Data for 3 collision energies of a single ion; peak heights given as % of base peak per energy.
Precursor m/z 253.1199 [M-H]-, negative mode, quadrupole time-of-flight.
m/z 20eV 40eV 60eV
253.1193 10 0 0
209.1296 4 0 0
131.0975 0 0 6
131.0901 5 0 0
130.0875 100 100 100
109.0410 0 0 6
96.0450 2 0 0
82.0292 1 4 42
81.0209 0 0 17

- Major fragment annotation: 130.0875 C6H12NO2-, 82.0292 C4H4NO-
- State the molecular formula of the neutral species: C12H18N2O4
- Canonical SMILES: C(C(=O)NC(C(=O)O)C(C)CC)c1cc(C)on1
- Give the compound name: (2S,3S)-3-methyl-2-[2-(5-methyl-1,2-oxazol-3-yl)acetamido]pentanoic acid
